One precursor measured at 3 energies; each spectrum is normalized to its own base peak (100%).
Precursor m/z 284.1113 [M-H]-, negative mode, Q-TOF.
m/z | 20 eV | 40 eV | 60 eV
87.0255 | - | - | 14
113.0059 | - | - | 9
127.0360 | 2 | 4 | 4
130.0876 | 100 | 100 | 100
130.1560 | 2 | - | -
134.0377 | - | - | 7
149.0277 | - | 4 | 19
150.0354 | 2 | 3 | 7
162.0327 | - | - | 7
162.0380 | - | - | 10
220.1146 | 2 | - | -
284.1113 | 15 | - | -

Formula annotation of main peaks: 149.0277 C8H4FNO-, 130.0876 C6H12NO2-
Which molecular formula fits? C14H17F2NO3
Propose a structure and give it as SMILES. CCC(C)C(NC(=O)Cc1ccc(F)cc1F)C(=O)O
